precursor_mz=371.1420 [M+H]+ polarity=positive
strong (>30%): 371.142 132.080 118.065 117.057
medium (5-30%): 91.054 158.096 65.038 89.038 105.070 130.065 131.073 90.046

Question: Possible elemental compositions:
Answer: C20H22N2O3S (-1.1 ppm), C10H18ClF3N10 (-2.5 ppm), C15H25F2O6P (-2.6 ppm), C17H23FN2O4S (-4.1 ppm), C12H21ClF2N6O3 (+4.2 ppm); 52 CHNOPSFCl formulas within 5 ppm
Question: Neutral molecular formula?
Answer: C20H22N2O3S
Question: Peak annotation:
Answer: 158.096 C11H12N+, 132.080 C9H10N+, 118.065 C8H8N+, 117.057 C8H7N+, 91.054 C7H7+
Question: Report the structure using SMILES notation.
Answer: c1ccc(C)c(C)c1N1C(=O)N(c2ccc(C)cc2)C2CS(=O)(=O)CC21
Question: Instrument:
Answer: Orbitrap ID-X, MSn scans merged into one pseudo-MS2
Question: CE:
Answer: stepped or merged NCE 20/40/60
